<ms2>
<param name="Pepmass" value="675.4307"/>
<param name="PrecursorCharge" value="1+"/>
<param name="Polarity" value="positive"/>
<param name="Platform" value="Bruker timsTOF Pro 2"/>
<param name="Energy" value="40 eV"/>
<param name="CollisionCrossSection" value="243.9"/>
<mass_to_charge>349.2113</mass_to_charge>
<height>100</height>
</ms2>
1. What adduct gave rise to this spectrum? [2M+Na]+
2. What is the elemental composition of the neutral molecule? C17H30N2O4
3. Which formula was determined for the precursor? C34H60N4NaO8+
